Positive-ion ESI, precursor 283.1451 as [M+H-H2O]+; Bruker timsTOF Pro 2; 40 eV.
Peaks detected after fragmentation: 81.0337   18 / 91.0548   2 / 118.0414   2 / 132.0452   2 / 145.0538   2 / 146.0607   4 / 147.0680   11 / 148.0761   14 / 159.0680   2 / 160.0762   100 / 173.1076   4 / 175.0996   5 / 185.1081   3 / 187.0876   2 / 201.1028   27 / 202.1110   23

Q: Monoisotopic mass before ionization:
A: 300.1474
Q: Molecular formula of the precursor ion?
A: C17H19N2O2+
Q: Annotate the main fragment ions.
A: 202.1110 C12H14N2O+; 201.1028 C12H13N2O+; 160.0762 C10H10NO+
Q: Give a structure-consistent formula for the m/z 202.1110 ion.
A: C12H14N2O+
Q: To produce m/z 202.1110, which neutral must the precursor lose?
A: C5H5O
Q: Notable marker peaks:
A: 91.0548 = benzyl/tropylium
Q: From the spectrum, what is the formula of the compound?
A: C17H20N2O3
Q: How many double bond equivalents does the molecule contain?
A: 9
Q: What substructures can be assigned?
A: amide; phenol; tertiary amine; benzene ring; piperazine; furan
Q: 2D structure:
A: O=C(Cc1ccccc1O)N1CCN(Cc2ccco2)CC1
